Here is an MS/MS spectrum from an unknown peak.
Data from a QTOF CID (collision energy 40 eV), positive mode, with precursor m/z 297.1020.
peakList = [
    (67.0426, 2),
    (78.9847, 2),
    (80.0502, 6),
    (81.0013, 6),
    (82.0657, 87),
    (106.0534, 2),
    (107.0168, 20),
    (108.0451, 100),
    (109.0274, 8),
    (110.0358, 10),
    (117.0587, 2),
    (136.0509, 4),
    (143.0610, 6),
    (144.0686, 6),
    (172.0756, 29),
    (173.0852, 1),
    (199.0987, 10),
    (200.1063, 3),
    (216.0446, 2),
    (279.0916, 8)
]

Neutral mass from [M+H]+: 297.1020 - 1.0073 = 296.0947 Da.
Taking C12H16N4O3S from the 41 candidates at 10 ppm (+1.4 ppm error, RDBE 7).
Reading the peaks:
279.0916 C12H15N4O2S+, loss of water (H2O)
199.0987 C11H11N4+, loss of CH6O3S
136.0509 C6H6N3O+, loss of C6H11NO2S
110.0358 C4H4N3O+, loss of C8H13NO2S
108.0451 C6H6NO+, loss of C6H11N3O2S
107.0168 C3H7O2S+, loss of C9H10N4O
82.0657 C5H8N+, loss of C7H9N3O3S
81.0013 CH5O2S+, loss of C11H12N4O
80.0502 C5H6N+, loss of C7H11N3O3S
Our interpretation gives N-[1-(2-methanesulfonylethyl)-1H-pyrazol-3-yl]-1-methyl-1H-pyrrole-2-carboxamide (C12H16N4O3S): Cn1cccc1C(=O)Nc1ccn(CCS(C)(=O)=O)n1
